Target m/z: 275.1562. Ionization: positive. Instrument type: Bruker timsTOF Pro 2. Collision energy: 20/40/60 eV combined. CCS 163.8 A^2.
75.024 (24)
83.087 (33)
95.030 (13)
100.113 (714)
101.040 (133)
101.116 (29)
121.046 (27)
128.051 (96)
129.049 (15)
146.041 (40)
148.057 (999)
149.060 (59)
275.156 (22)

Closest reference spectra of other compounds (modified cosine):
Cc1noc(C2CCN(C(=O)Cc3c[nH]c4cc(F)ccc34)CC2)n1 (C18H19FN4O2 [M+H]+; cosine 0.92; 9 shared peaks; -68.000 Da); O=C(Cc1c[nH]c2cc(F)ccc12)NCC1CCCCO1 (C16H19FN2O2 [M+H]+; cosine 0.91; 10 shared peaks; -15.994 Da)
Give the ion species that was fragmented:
[M+H]+
Which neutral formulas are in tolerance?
C18H23Cl (+0.3 ppm), C16H19FN2O (+2.9 ppm), C6H20F2N8S (-3.8 ppm), C15H24ClFO (-3.8 ppm), C11H19F5N2 (+7.6 ppm); 16 CHNOPSFCl formulas within 10 ppm
Which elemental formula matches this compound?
C16H19FN2O
Top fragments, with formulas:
148.057 C9H7FN+, 146.041 C9H5FN+, 100.113 C6H14N+
Proposed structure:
c12ccc(F)cc1[nH]cc2CC(=O)NC1(C(C)C)CC1
Proper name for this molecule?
2-(6-fluoro-1H-indol-3-yl)-N-[1-(propan-2-yl)cyclopropyl]acetamide
